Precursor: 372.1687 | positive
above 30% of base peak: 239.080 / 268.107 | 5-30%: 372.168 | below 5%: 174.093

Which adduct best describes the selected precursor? [M+Na]+. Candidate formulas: C12H25FN7O2P (+1.0 ppm), C21H23N3O2 (+1.3 ppm), C18H24FN3O3 (-2.0 ppm); 39 CHNOPSFCl formulas within 10 ppm. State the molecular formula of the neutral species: C21H23N3O2. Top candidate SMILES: N(Cc1ccc(N2CCCC2=O)cc1)C(=O)N1CCC1c1ccccc1. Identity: N-{[4-(2-oxopyrrolidin-1-yl)phenyl]methyl}-2-phenylazetidine-1-carboxamide. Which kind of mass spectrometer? Bruker timsTOF Pro 2. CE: 40 eV. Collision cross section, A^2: 179.5.
